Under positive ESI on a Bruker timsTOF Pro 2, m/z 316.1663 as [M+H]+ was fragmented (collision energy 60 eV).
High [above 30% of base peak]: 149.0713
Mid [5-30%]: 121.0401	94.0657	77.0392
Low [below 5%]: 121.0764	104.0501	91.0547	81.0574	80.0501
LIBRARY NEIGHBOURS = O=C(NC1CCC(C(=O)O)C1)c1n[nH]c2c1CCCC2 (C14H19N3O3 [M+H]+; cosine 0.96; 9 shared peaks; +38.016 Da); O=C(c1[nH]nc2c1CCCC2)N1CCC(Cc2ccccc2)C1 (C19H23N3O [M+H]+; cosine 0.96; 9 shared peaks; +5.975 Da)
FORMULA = C17H21N3O3
PRECURSOR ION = C17H22N3O3+
DIAGNOSTIC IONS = 77.0392 = phenyl
RDBE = 9
SMILES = c1(C)cc(NC(=O)c2[nH]nc3c2CCCC3)ccc1OCCO
